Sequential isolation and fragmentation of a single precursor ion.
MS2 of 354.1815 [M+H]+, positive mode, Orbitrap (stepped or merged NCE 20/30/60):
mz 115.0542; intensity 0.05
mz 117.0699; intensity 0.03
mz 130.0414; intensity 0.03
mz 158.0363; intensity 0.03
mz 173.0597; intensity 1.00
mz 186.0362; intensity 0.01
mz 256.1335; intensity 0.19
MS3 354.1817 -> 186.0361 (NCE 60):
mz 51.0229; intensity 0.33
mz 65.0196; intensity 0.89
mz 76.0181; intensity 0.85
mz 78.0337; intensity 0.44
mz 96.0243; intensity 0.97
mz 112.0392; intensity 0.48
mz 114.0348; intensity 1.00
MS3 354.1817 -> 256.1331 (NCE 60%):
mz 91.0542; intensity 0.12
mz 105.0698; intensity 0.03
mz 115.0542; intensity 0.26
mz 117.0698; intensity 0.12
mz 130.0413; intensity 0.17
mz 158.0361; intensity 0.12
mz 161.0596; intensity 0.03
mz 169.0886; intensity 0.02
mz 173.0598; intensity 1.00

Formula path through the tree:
C20H24N3O3+ -(C4H6N2O)-> C16H18NO2+
1. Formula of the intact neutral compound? C20H23N3O3
2. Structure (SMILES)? CCc1ccc2occ(C(=O)N3CCCCC3c3noc(CC)n3)c2c1
